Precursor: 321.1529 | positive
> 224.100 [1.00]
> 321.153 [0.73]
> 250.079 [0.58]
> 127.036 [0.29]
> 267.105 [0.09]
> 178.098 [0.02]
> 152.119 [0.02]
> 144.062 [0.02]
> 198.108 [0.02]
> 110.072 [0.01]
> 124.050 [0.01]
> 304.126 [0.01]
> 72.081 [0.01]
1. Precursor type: [M+H]+
2. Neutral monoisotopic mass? 320.1449
3. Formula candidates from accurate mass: C16H18F2N4O (+2.4 ppm), C19H17FN4 (+5.9 ppm), C12H24ClF3N2O2 (-6.9 ppm); 35 CHNOPSFCl formulas within 10 ppm
4. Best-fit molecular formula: C16H18F2N4O
5. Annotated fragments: 267.105 C12H13F2N4O+, 250.079 C12H10F2N3O+, 224.100 C11H12F2N3+, 127.036 C7H5F2+
6. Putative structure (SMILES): O=C(NCC1CC1)Nc1c(C)cnn1Cc1cc(F)ccc1F
7. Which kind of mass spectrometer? Bruker timsTOF Pro 2
8. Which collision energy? 20 eV
9. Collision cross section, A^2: 176.5
